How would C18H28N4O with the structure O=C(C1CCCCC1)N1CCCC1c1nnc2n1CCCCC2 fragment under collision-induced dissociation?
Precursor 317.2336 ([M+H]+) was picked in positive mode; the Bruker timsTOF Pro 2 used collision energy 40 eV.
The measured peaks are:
70.0656 244 C4H8N+
83.0859 81 C6H11+
96.0560 39 C4H6N3+
138.1034 999 C7H12N3+
190.1344 48 C11H16N3+
207.1610 38 C11H19N4+
248.1750 27
317.2338 182 C18H29N4O+
Collision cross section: 181.3
